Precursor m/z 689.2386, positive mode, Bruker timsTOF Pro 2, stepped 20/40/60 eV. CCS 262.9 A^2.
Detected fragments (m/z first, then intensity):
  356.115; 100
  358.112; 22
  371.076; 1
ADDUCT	[2M+Na]+
FORMULA	C17H20ClN3O2
RDBE	9
